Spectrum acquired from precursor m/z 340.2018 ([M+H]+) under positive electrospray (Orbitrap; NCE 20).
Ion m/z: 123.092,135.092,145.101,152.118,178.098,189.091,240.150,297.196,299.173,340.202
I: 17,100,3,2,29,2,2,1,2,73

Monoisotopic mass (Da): 339.1947
MolecularFormula: C20H25N3O2
Which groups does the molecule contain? amide; benzene ring; pyrazole
Molecular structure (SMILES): Cn1nc(C2CC2)cc1CNC(=O)C1CCCOC1c1ccccc1
